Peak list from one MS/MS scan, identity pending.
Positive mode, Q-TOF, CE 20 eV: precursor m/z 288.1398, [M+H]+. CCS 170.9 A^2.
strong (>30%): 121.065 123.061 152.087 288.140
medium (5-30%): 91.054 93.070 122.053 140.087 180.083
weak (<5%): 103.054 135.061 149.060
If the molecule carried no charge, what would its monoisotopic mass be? 287.1322. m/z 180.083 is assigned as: C10H11FNO+. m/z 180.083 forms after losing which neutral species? C7H8O. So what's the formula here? C17H18FNO2. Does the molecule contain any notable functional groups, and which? amide; benzene ring; aryl fluoride. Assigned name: N-[2-(4-fluorophenyl)ethyl]-2-(4-methylphenoxy)acetamide. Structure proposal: c1cc(C)ccc1OCC(=O)NCCc1ccc(F)cc1.
